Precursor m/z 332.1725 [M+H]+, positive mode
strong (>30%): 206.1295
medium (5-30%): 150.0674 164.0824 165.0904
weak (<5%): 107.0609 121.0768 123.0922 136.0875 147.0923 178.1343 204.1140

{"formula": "C16H21N5O3", "rdbe": "9", "smiles": "CCC(C(=O)Nc1cc(C)on1)N1CCc2nn(C)c(=O)cc2C1", "instrument": "Bruker timsTOF Pro 2", "collision_energy": "40 eV", "ccs": "181.1"}
